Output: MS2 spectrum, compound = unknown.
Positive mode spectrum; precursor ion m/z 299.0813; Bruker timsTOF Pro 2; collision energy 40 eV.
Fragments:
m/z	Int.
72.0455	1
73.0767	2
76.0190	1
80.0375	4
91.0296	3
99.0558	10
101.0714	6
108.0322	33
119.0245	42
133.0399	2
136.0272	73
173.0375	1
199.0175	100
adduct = [M+H]+
formula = C11H14N4O4S
groups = lactam, urea, pyridine, piperazine
smiles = c1(S(C)(=O)=O)ccc(NC(=O)N2CCNC(=O)C2)cn1
name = N-(6-methanesulfonylpyridin-3-yl)-3-oxopiperazine-1-carboxamide
